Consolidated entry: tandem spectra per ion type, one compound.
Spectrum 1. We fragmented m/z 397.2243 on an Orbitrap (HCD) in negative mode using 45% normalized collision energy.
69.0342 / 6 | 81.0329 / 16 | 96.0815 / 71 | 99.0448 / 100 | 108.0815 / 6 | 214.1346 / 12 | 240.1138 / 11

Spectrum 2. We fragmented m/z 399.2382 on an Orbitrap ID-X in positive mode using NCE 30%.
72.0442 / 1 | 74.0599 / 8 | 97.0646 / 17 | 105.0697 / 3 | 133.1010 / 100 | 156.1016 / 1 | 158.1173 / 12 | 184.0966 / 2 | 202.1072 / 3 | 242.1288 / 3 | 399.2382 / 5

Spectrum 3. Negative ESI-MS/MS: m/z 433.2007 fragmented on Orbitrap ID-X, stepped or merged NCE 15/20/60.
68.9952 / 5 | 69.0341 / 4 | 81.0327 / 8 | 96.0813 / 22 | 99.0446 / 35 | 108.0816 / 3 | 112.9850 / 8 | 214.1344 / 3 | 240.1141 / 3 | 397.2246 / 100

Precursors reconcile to 398.2316 from 397.2243 as [M-H]-; 398.2309 from 399.2382 as [M+H]+; 398.2313 from 433.2007 as [M+Cl]-.
Formula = C22H30N4O3
Fragments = from the [M+H]+ precursor, 242.1288 C14H16N3O+; 158.1173 C8H16NO2+; 133.1010 C10H13+; 97.0646 C6H9O+; 74.0599 C3H8NO+
Smiles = CC(C)c1ccc(Cn2nccc2NC(=O)N2CCOC3(CCCOC3)C2)cc1
